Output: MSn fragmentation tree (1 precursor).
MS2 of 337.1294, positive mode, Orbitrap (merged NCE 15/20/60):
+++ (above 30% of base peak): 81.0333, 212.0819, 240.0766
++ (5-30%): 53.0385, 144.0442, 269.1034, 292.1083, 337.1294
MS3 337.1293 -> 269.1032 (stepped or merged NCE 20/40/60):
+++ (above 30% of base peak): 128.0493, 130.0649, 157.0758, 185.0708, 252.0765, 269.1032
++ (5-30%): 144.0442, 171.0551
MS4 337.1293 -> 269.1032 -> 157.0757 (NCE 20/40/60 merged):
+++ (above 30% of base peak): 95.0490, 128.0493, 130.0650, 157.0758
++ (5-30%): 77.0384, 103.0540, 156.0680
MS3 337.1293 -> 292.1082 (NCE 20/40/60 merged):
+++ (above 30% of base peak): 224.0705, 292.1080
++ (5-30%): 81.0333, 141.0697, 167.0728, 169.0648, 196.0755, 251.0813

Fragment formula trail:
C18H17N4O3+ -(C4H4O)-> C14H13N4O2+ -(C4H4N2O2)-> C10H9N2+
C18H17N4O3+ -(CH3NO)-> C17H14N3O2+
Adduct: [M+H]+
Formula: C18H16N4O3
Smiles: Cc1nnc(-c2cc3ccccc3n2CC(=O)NCc2ccco2)o1
